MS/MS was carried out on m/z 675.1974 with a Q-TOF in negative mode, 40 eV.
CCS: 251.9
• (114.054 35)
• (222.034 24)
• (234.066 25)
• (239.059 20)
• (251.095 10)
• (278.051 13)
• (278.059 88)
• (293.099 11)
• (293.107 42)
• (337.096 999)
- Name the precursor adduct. [2M-H]-
- what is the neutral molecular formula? C16H19ClN2O4
- Which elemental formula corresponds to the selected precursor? C32H37Cl2N4O8-
- Main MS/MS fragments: 337.096 C16H18ClN2O4-; 293.107 C15H18ClN2O2-; 278.059 C14H13ClNO3-
- Please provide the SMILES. CC(=O)NC(CC(=O)N1CCC(C(=O)O)C1)c1ccc(Cl)cc1
